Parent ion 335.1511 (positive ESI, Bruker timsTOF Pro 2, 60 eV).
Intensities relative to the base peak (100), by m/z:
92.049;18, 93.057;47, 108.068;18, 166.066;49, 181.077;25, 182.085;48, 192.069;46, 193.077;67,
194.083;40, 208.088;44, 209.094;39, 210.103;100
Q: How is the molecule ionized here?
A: [M+H]+
Q: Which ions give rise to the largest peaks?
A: 210.103 C13H12N3+; 193.077 C13H9N2+; 166.066 C12H8N+
Q: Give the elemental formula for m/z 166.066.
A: C12H8N+
Q: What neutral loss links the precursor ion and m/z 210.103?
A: C6H7NO2
Q: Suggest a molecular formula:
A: C19H18N4O2
Q: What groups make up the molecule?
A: amide, lactam, benzene ring, pyrazole
Q: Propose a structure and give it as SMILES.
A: O=C1CCC(C(=O)Nc2ccc(-n3ncc4ccccc43)cc2)CN1
